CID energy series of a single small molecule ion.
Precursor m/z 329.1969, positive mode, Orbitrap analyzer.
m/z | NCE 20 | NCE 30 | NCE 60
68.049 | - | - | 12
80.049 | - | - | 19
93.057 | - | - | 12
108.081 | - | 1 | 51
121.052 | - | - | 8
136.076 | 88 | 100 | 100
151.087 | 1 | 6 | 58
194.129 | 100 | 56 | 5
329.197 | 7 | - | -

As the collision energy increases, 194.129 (C10H16N3O+) gives way to 136.076 (C8H10NO+) as the dominant ion.
- Precursor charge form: [M+H]+
- Which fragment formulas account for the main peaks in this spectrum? 194.129 C10H16N3O+, 151.087 C8H11N2O+, 136.076 C8H10NO+, 108.081 C7H10N+, 93.057 C6H7N+, 80.049 C5H6N+, 68.049 C4H6N+
- Provide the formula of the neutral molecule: C18H24N4O2
- Connectivity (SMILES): COc1ccnc(N2CCN(C(=O)c3cc[nH]c3C(C)C)CC2)c1
